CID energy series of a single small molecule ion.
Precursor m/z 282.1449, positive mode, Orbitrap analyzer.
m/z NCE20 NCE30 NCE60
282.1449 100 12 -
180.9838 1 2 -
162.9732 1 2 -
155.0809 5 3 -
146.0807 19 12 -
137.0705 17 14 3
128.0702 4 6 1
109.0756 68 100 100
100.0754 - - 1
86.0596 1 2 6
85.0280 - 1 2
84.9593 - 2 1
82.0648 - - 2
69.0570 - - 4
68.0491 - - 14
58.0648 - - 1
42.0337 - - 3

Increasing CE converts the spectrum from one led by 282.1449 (C13H20N3O4+) to one led by 109.0756 (C6H9N2+).
Adduct: [M+H]+
Formula: C13H19N3O4
Smiles: Cc1n[nH]c(C)c1CC(=O)N1CCOC(CC(=O)O)C1
